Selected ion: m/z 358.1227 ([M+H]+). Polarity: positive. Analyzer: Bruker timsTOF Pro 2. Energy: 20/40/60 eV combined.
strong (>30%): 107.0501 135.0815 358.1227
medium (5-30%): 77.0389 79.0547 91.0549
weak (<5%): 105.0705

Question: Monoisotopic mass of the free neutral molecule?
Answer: 357.1147
Question: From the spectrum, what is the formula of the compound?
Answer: C18H19N3O3S
Question: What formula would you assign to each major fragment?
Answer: 135.0815 C9H11O+, 107.0501 C7H7O+, 91.0549 C7H7+
Question: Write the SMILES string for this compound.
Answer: CCOc1cccc(CNc2ncnc3ccc(S(C)(=O)=O)cc23)c1
